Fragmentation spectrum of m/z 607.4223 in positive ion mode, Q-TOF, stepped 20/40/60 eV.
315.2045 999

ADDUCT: [2M+Na]+
FORMULA: C17H28N2O2
